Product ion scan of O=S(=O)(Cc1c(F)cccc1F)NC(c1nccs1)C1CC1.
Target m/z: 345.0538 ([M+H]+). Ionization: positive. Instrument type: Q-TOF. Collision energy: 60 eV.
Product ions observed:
30-100%: 123.0145 136.0220 138.0380
5-30%: 98.0065 99.0139 105.0579 127.0361
0-5%: 78.0344 94.0655 101.0204 104.0499 111.0269
Ion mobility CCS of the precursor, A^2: 167.8
